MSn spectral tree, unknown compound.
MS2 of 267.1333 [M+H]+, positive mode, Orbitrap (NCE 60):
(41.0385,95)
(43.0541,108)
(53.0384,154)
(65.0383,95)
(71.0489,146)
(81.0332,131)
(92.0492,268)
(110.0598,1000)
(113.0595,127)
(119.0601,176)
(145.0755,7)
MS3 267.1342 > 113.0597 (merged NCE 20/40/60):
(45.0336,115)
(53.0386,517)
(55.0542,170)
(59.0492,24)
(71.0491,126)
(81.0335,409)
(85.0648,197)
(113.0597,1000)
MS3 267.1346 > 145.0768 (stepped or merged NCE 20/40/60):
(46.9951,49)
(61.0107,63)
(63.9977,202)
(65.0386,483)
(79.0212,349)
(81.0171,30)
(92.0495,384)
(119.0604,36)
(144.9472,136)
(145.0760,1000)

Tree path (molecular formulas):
C13H19N2O4+ -(C7H10N2O2)-> C6H9O2+
C13H19N2O4+ -(C4H10O4)-> C9H9N2+
FORMULA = C13H18N2O4
SMILES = COCC(C)(CC(=O)O)NC(=O)c1cccc(C)n1
